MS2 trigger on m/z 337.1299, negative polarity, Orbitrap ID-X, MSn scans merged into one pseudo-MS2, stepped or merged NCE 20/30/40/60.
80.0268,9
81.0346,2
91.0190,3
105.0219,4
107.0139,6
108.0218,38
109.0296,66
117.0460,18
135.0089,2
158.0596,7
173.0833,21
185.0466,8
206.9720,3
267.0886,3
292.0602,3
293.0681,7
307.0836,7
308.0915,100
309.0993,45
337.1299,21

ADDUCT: [M-H]-
FORMULA: C18H18N4O3
PRECURSOR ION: C18H17N4O3-
FRAGMENTS: 309.0993 C16H13N4O3-; 308.0915 C16H12N4O3-; 307.0836 C16H11N4O3-; 293.0681 C15H9N4O3-; 267.0886 C14H11N4O2-; 185.0466 C9H5N4O-; 158.0596 C8H6N4-; 91.0190 C6H3O-
NEUTRAL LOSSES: C2H4 (ethylene) to 309.0993
SMILES: c1cc(OCC)c(OC)cc1C(=O)Nc1cccc(-c2ncn[nH]2)c1
